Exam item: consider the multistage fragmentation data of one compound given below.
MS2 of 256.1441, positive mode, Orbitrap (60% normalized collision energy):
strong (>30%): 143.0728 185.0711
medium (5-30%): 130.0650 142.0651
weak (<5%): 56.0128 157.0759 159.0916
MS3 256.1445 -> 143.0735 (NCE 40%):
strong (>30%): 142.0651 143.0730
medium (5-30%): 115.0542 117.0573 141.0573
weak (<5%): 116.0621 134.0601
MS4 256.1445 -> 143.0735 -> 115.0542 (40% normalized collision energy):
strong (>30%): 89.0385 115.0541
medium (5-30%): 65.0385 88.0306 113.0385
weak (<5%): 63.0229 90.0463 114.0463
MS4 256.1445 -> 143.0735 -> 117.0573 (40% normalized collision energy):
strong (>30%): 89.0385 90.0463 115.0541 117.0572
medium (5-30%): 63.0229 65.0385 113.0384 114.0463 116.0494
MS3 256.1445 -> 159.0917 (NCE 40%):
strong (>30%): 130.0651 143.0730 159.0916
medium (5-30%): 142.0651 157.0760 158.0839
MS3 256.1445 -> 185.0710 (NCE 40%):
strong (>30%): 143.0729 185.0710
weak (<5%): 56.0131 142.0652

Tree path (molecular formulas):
C15H18N3O+ -(C5H9N2O)-> C10H9N+ -(CH2N)-> C9H7+
C15H18N3O+ -(C5H9N2O)-> C10H9N+ -(C2H2)-> C8H7N+
C15H18N3O+ -(C5H7NO)-> C10H11N2+
C15H18N3O+ -(C4H9N)-> C11H9N2O+
- Adduct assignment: [M+H]+
- Formula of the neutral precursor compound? C15H17N3O
- Predicted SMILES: O=C(NCc1ccc2ncccc2c1)NCC1CC1
